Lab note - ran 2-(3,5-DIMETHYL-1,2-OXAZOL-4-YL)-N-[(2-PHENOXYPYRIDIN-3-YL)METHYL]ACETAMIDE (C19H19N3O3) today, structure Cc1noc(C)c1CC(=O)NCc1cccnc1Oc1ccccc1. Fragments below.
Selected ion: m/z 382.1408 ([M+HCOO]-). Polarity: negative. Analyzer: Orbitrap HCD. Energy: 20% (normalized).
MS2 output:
(44.998, 100) (93.034, 40)(C6H5O-) (229.098, 3)(C13H13N2O2-) (336.135, 26)(C19H18N3O3-)
